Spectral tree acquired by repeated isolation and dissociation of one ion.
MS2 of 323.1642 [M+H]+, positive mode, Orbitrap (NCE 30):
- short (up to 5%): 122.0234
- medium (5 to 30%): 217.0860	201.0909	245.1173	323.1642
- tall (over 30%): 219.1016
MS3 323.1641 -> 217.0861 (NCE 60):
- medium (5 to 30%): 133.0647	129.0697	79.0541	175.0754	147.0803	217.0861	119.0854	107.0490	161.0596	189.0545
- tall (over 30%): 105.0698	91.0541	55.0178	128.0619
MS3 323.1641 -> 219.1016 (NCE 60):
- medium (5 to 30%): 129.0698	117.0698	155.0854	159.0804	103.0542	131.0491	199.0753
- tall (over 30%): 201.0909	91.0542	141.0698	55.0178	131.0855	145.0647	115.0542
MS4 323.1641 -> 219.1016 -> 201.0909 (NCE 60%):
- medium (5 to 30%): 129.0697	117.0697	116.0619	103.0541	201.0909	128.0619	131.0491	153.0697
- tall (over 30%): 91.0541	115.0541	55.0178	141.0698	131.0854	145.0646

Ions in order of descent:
C21H23O3+ -(C8H10)-> C13H13O3+
C21H23O3+ -(C8H8)-> C13H15O3+ -(H2O)-> C13H13O2+
FORMULA	C21H22O3
SMILES	C1CCC(=O)C2=C1OC1=C(C(=O)CCC1)C2CCc1ccccc1
NAME	9-(2-Phenylethyl)-3,4,5,6,7,9-hexahydro-1H-xanthene-1,8(2H)-dione
